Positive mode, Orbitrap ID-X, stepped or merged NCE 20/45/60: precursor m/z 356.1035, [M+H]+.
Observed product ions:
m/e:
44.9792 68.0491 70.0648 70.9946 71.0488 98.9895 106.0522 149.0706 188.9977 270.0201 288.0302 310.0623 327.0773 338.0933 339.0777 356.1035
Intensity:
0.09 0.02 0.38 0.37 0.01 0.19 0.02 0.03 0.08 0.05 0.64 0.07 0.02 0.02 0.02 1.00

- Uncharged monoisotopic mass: 355.0966
- Composition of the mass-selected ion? C16H17F3N3OS+
- Fragmentation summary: 310.0623 C14H11F3N3S+, 270.0201 C12H7F3NOS+, 70.0648 C4H8N+
- Formula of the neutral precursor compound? C16H16F3N3OS
- Present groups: amide; primary amine; benzene ring; pyrrolidine; thiazole; trifluoromethyl
- Structural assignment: Cc1sc(-c2ccc(C(F)(F)F)cc2)nc1C(=O)N1CCC(N)C1
